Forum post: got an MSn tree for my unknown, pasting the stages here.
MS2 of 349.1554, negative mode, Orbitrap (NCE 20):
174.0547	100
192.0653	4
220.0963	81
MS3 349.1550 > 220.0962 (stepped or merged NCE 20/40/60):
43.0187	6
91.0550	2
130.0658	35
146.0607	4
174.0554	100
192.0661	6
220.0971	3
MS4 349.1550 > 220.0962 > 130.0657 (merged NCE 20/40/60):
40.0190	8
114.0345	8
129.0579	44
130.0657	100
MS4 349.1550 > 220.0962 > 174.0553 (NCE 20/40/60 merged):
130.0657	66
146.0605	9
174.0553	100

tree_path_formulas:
C21H21N2O3- -(C9H7N)-> C12H14NO3- -(C3H6O3)-> C9H8N-
C21H21N2O3- -(C9H7N)-> C12H14NO3- -(C2H6O)-> C10H8NO2-
Question: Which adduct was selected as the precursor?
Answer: [M-H]-
Question: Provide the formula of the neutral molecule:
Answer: C21H22N2O3
Question: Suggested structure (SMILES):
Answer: C(=O)(NC(Cc1c[nH]c2ccccc12)C(=O)OCC)c1ccc(C)cc1
